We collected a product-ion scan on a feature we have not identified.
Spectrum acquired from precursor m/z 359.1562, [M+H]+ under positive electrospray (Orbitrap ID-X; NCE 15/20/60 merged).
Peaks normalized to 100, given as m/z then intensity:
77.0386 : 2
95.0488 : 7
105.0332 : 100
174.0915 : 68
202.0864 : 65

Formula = C20H20F2N2O2
Smiles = O=C(NCCc1c(F)cccc1F)C1CCCN1C(=O)c1ccccc1
